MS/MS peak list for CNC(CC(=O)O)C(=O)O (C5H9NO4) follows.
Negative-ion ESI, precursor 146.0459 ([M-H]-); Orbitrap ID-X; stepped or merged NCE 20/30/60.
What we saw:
115.0032 : 1000 (C4H3O4-); 102.0555 : 884 (C4H8NO2-); 71.0134 : 421 (C3H3O2-); 146.0454 : 401 (C5H8NO4-); 128.0348 : 57 (C5H6NO3-); 59.0134 : 44 (C2H3O2-); 86.0242 : 31 (C3H4NO2-)
